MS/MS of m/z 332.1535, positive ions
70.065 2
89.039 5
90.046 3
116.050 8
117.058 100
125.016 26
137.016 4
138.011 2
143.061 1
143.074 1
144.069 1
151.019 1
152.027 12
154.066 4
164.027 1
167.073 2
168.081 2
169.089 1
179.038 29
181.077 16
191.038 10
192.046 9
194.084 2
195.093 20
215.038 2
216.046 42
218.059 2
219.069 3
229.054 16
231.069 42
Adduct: [M+H]+
Neutral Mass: 331.1451
Candidate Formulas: C11H21F4N5S (+2.5 ppm), C18H22ClN3O (+3.3 ppm), C9H26N5O4PS (+5.8 ppm), C15H26ClN3OS (-6.9 ppm), C12H21N5O6 (-8.9 ppm); 42 CHNOPSFCl formulas within 10 ppm
Formula: C18H22ClN3O
Precursor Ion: C18H23ClN3O+
Name: 1-{2-[4-(2-chlorophenyl)-1H-imidazol-2-yl]pyrrolidin-1-yl}-2-methylbutan-1-one
Smiles: O=C(C(C)CC)N1CCCC1c1nc(-c2ccccc2Cl)c[nH]1
Instrument: Bruker timsTOF Pro 2
Collision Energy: 60 eV
Ccs: 179.5
